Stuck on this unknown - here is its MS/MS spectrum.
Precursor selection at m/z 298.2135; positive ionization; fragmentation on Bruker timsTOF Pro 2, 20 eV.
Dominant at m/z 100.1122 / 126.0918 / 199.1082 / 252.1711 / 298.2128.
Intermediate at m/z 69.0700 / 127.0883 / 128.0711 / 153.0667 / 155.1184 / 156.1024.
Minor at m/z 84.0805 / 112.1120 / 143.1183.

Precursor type [M+H]+; M(neutral) = 298.2135 - 1.0073 = 297.2062 Da.
Within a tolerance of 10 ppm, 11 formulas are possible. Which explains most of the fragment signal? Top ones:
C15H27N3O3 +3.3 ppm, 95%
C9H28N7O2P +6.8 ppm, 57%
C8H24FN9O2 +8.5 ppm, 52%
Taking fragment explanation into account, C15H27N3O3 ranks highest (+3.3 ppm; RDBE 4).
Annotated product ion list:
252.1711 C13H22N3O2+, loss of ethanol (C2H6O)
199.1082 C9H15N2O3+, loss of C6H13N
156.1024 C8H14NO2+, loss of C7H14N2O
126.0918 C7H12NO+, loss of C8H16N2O2
100.1122 C6H14N+, loss of C9H14N2O3
Record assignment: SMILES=CCOC(=O)N1CCC(NC(=O)N(C)CC2CCC2)CC1; formula=C15H27N3O3
